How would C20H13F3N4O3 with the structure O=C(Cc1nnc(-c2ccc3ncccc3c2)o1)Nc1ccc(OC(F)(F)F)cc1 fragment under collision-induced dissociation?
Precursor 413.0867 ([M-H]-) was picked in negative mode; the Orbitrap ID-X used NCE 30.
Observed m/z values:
mass | 65.9980 | 168.0560 | 176.0322 | 210.0666 | 236.0459 | 243.0377 | 413.0865
Abund | 12.9 | 9.3 | 8.0 | 100.0 | 92.9 | 3.5 | 8.2
label | C3NO- | C10H6N3- | - | C12H8N3O- | C13H6N3O2- | - | C20H12F3N4O3-
